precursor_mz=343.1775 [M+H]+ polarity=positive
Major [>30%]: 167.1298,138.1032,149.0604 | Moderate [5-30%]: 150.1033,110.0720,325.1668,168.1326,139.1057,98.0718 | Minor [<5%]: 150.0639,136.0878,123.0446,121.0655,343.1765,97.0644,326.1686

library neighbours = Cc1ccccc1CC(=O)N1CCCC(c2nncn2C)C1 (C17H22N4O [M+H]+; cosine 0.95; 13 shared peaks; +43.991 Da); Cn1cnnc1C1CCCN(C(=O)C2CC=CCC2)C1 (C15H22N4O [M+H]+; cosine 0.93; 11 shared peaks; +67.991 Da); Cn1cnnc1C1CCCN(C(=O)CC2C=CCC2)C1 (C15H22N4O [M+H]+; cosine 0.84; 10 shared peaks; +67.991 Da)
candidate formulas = C18H22N4O3 (+3.0 ppm), C10H27ClN8OS (-4.3 ppm), C15H26N4O3S (-6.8 ppm); 46 CHNOPSFCl formulas within 10 ppm
formula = C18H22N4O3
fragments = 325.1668 C18H21N4O2+, 167.1298 C8H15N4+, 150.1033 C8H12N3+, 149.0604 C9H9O2+, 138.1032 C7H12N3+, 136.0878 C7H10N3+, 110.0720 C5H8N3+, 98.0718 C4H8N3+
smiles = Cn1cnnc1C1CCCN(C(=O)Cc2ccc3c(c2)OCCO3)C1
instrument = Bruker timsTOF Pro 2
collision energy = 40 eV
